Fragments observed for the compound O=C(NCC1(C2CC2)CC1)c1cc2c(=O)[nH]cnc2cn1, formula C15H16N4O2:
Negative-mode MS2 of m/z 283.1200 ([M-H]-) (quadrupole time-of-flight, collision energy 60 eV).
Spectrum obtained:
# m/z,rel. int. (%),Annotation
145.0279,100,
146.0353,84,C7H4N3O-
171.0315,30,C8H3N4O-
90.0223,30,
144.0203,23,C7H2N3O-
201.0413,22,C9H5N4O2-
119.0249,19,
118.0405,17,C6H4N3-
